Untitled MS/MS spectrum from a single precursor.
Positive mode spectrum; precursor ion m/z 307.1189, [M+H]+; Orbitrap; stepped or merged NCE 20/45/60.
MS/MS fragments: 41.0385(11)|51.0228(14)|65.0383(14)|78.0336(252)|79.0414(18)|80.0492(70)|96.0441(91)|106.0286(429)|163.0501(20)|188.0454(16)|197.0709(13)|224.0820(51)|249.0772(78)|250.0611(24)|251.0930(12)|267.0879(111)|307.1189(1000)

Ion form [M+H]+; neutral M computed as 307.1189 - 1.0073 = 306.1116.
Neutral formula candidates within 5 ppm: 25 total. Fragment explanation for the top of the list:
C17H14N4O2 -0.2 ppm, 100%
C8H16FN8O2P -0.5 ppm, 100%
C9H16ClFN8O -1.1 ppm, 100%
Coverage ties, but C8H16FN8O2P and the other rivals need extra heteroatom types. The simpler C17H14N4O2 is right (-0.2 ppm; RDBE 13).
With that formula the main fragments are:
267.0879 C14H11N4O2+, loss of C3H4
249.0772 C14H9N4O+, loss of C3H6O
106.0286 C6H4NO+, loss of C11H11N3O
80.0492 C5H6N+, loss of C12H9N3O2
78.0336 C5H4N+, loss of C12H11N3O2
What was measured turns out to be O=C(Nc1ccc2ncn(C3CC3)c(=O)c2c1)c1cccnc1, i.e. C17H14N4O2.
